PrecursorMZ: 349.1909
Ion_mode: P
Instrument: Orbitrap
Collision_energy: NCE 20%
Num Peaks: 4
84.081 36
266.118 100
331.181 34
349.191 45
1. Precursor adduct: [M+H]+
2. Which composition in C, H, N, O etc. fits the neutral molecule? C22H24N2O2
3. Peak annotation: 331.181 C22H23N2O+; 266.118 C17H16NO2+; 84.081 C5H10N+
4. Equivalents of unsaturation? 12
5. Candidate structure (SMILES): COc1ccc(-c2cc(C(O)C3CCCCN3)c3ccccc3n2)cc1
